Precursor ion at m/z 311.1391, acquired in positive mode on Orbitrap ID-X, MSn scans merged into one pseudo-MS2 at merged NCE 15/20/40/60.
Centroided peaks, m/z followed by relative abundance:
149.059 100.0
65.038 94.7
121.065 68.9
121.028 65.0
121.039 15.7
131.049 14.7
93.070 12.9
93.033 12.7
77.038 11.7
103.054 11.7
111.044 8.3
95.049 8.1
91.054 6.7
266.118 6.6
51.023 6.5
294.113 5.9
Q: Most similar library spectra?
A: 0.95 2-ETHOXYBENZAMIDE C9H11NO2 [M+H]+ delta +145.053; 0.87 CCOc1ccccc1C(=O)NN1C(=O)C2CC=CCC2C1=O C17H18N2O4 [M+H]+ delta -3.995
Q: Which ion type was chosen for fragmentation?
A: [M+H]+
Q: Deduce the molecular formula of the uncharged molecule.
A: C18H18N2O3
Q: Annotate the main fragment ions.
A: 149.059 C9H9O2+; 131.049 C9H7O+; 121.065 C8H9O+; 121.028 C7H5O2+; 93.070 C7H9+; 93.033 C6H5O+; 77.038 C6H5+; 65.038 C5H5+
Q: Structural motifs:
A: amide, benzene ring
Q: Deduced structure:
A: CCOc1ccccc1C(=O)N1c2ccccc2CC1C(N)=O
